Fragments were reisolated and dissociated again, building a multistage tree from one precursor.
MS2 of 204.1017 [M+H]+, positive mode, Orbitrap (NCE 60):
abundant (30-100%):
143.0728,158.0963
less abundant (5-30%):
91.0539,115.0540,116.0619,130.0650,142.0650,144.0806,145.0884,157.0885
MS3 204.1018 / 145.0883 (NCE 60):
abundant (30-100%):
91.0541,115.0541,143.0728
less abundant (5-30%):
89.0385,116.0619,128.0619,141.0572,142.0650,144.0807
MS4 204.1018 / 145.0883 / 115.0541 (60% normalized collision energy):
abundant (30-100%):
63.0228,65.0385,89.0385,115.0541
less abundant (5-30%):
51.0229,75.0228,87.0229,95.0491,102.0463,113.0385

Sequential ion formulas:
C12H14NO2+, minus C2H3O2 gives C10H11N+, minus CH4N gives C9H7+
formula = C12H13NO2
smiles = Cc1ccc2[nH]c(C)c(CC(=O)O)c2c1
